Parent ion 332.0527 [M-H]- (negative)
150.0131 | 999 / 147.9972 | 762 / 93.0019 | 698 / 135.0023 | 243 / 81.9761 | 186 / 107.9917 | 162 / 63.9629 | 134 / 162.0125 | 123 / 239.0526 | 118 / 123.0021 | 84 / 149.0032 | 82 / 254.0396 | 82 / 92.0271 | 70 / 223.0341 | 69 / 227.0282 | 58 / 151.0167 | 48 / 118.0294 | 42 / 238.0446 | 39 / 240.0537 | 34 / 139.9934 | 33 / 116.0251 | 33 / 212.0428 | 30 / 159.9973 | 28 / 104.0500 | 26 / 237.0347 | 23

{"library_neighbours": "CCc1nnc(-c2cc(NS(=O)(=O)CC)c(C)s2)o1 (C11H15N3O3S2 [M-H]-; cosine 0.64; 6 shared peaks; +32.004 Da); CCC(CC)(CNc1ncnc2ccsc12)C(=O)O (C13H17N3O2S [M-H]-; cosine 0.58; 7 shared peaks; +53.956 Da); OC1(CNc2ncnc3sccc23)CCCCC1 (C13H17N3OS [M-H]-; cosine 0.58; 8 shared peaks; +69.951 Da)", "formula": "C15H15N3O2S2", "smiles": "CCS(=O)(=O)c1cccc(CNc2ncnc3ccsc23)c1", "name": "N-{[3-(ethanesulfonyl)phenyl]methyl}thieno[3,2-d]pyrimidin-4-amine", "instrument": "Bruker timsTOF Pro 2", "collision_energy": "60 eV", "ccs": "175.1"}
